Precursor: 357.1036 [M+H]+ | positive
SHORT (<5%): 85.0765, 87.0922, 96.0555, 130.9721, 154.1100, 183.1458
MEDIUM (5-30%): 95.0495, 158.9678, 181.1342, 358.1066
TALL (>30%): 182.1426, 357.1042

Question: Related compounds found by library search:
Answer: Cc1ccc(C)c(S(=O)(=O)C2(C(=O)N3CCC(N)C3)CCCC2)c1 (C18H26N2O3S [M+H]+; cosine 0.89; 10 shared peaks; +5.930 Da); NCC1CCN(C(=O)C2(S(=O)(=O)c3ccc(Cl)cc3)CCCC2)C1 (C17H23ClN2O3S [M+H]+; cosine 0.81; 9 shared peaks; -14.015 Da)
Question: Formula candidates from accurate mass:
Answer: C16H21ClN2O3S (+0.5 ppm), C10H16F3N6O3P (-2.9 ppm), C14H20N4O3S2 (-3.8 ppm), C14H17F5N2OS (-5.2 ppm), C12H21ClN2O8 (-6.5 ppm); 114 CHNOPSFCl formulas within 10 ppm
Question: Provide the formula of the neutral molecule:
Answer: C16H21ClN2O3S
Question: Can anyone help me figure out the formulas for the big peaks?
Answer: 182.1426 C10H18N2O+; 181.1342 C10H17N2O+; 158.9678 C6H4ClOS+
Question: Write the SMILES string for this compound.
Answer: NC1CCN(C(=O)C2(S(=O)(=O)c3ccc(Cl)cc3)CCCC2)C1
Question: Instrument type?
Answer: Bruker timsTOF Pro 2
Question: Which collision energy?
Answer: stepped 20/40/60 eV
Question: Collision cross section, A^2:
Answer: 181.0
